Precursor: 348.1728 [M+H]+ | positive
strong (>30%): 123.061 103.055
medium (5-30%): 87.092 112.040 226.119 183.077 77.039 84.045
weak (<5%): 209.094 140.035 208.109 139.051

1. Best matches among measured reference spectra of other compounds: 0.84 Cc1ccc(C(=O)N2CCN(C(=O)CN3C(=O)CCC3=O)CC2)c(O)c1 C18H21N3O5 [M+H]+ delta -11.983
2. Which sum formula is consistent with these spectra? C18H22FN3O3
3. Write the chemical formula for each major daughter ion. 123.061 C8H8F+, 103.055 C8H7+, 87.092 C4H11N2+
4. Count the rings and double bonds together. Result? 9
5. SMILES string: N1(CC(=O)N2CCN(C(C)c3ccccc3F)CC2)C(=O)CCC1=O
6. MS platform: Bruker timsTOF Pro 2
7. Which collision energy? 40 eV
8. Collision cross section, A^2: 177.7
